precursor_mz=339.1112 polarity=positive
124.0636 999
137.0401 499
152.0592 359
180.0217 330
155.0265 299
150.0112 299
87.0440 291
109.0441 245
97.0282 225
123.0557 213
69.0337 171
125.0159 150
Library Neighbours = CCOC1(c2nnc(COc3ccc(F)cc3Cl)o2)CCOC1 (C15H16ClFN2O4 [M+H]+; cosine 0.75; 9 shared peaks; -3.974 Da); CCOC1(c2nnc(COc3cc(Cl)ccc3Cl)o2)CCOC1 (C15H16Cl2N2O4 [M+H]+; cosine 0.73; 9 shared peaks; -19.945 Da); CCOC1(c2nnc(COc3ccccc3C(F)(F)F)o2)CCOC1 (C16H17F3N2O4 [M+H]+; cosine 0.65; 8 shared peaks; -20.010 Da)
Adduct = [M+H]+
Formula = C16H19ClN2O4
Fragments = 155.0265 C8H8ClO+; 124.0636 C6H8N2O+; 87.0440 C4H7O2+
Smiles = CCOC1(c2nnc(COc3c(C)cccc3Cl)o2)CCOC1
Name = 2-[(2-chloro-6-methylphenoxy)methyl]-5-(3-ethoxyoxolan-3-yl)-1,3,4-oxadiazole
Instrument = Bruker timsTOF Pro 2
Collision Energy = 40 eV
Ccs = 175.6
